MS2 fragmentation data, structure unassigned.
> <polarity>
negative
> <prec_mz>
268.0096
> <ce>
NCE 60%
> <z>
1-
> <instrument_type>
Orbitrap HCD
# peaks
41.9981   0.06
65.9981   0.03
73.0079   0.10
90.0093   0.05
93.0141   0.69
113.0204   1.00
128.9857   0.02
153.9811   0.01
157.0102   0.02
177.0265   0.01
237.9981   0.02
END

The [M-H]- assignment implies a neutral mass of 268.0096 + 1.0073 = 269.0169 Da.
Of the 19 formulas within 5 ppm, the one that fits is C11H6ClF2N3O (+0.5 ppm, RDBE 9).
Main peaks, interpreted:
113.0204 C6H3F2-, loss of C5H2ClN3O
93.0141 C6H2F-, loss of C5H3ClFN3O
90.0093 C4N3-, loss of C7H5ClF2O
73.0079 C6H-, loss of C5H4ClF2N3O
41.9981 CNO-, loss of C10H5ClF2N2; cyanate
Fragment-to-structure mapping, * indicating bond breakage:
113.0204 *c1ccc(F)c(F)c1
90.0093 *Nc1cnc(*)nc1
Pretty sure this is O=C(Nc1cnc(Cl)nc1)c1ccc(F)c(F)c1 - formula checks out as C11H6ClF2N3O.
